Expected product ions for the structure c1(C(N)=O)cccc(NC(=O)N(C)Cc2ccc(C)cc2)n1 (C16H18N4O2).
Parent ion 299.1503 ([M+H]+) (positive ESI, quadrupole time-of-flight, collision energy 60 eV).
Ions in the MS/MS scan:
strong (>30%): 77.0388 [C6H5+] 79.0545 [C6H7+] 105.0702 [C8H9+]
medium (5-30%): 91.0295 [C5H3N2+] 103.0546 [C8H7+] 119.0242 [C6H3N2O+]
Collision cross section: 171.2
